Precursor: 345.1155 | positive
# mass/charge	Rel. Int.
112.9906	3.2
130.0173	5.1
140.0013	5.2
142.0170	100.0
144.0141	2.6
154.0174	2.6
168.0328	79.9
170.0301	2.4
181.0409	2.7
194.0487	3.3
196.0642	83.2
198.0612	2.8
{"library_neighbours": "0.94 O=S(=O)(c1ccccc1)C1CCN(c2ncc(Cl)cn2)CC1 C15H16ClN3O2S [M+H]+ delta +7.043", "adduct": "[M+H]+", "neutral_mass": "344.1074", "formula": "C14H21ClN4O2S", "smiles": "O=S(=O)(C1CCN(c2ncc(Cl)cn2)CC1)N1CCCCC1", "instrument": "Bruker timsTOF Pro 2", "collision_energy": "40 eV", "ccs": "176.0"}
